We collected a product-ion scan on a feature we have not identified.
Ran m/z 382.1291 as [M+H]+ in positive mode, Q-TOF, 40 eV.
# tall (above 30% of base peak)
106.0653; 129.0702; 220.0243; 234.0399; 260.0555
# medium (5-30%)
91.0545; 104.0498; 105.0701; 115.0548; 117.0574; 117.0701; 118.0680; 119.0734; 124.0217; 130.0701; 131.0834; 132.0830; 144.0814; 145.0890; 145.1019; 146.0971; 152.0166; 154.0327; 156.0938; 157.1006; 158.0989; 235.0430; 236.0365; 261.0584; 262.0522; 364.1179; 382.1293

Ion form [M+H]+; neutral M computed as 382.1291 - 1.0073 = 381.1218.
Formula: C19H21F2NO3S, +2.1 ppm, RDBE 9 (one of 117 candidates at 10 ppm).
My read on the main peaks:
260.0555 C11H12F2NO2S+, loss of C8H10O
234.0399 C9H10F2NO2S+, loss of C10H12O
220.0243 C8H8F2NO2S+, loss of C11H14O
145.0890 C10H11N+, loss of C9H11F2O3S
129.0702 C10H9+, loss of C9H13F2NO3S
119.0734 C8H9N+, loss of C11H13F2O3S
117.0701 C9H9+, loss of C10H13F2NO3S
106.0653 C7H8N+, loss of C12H14F2O3S
91.0545 C7H7+, loss of C12H15F2NO3S; benzyl/tropylium
Conclusion: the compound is O=S(=O)(c1ccccc1N1CCC(c2ccccc2)C(CO)C1)C(F)F, formula C19H21F2NO3S.
